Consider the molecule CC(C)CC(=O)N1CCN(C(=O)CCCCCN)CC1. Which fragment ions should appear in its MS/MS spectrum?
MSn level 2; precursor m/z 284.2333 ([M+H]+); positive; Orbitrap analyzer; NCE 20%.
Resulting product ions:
87.0917(21) / 114.0914(12) / 171.1495(48) / 183.1495(15) / 200.1761(5) / 267.2071(83) / 284.2337(100)
